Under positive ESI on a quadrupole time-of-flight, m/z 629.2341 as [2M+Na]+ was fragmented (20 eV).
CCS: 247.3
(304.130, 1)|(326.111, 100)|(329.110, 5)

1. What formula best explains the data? C15H17N3O4
